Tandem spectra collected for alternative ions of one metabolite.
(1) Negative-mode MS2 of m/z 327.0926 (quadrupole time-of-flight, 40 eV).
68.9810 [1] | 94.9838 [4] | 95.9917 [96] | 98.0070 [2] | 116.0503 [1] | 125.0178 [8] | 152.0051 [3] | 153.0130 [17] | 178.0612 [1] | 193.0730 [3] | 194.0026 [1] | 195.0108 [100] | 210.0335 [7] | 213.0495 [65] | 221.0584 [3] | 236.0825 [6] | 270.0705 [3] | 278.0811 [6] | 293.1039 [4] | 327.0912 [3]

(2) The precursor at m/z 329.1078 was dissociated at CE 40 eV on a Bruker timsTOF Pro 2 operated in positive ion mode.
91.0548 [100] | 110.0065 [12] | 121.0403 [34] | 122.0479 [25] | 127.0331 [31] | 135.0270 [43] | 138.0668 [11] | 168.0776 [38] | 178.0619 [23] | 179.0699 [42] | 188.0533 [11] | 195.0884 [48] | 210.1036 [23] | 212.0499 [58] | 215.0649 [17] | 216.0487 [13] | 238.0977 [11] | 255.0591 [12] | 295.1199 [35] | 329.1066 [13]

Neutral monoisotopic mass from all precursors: 328.0999 from 327.0926 as [M-H]-; 328.1005 from 329.1078 as [M+H]+.
What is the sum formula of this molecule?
C16H16N4O2S
What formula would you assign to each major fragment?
from the [M-H]- precursor, 95.9917 C4H2NS-, 94.9838 C4HNS-
Structure, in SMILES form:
Cn1c(N)c(-c2csc(Cc3ccccc3)n2)c(=O)n(C)c1=O
